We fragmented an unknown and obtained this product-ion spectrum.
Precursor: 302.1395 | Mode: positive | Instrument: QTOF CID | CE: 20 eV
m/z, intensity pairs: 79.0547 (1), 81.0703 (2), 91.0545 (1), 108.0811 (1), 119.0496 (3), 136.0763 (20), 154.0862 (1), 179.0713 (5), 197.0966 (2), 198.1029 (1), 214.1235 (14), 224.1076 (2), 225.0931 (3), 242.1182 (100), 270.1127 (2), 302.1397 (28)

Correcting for [M+H]+, the parent compound comes out at 302.1395 - 1.0073 = 301.1322 Da.
At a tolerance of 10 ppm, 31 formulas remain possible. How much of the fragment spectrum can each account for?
C17H19NO4 +2.7 ppm, 96%
C12H20ClN5O2 +5.5 ppm, 95%
C11H20N5O3P +6.1 ppm, 96%
C10H16FN7O3 +7.8 ppm, 96%
C12H17F2N5O2 -9.3 ppm, 92%
Tie-break: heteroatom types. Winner C17H19NO4 (+2.7 ppm, RDBE 9); runner-up C11H20N5O3P needs more element kinds.
Explained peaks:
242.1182 C15H16NO2+, loss of C2H4O2
214.1235 C14H16NO+, loss of C3H4O3
179.0713 C10H11O3+, loss of C7H9NO
136.0763 C8H10NO+, loss of C9H10O3
119.0496 C8H7O+, loss of C9H13NO3
Suggested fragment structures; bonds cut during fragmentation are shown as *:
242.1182 *Cc1ccc(OCc2noc3c2CCCC3)cc1
179.0713 *COc1ccc(CC(=O)OC)cc1
136.0763 *Cc1noc2c1CCCC2
Everything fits COC(=O)Cc1ccc(OCc2noc3c2CCCC3)cc1, a C17H19NO4 molecule.
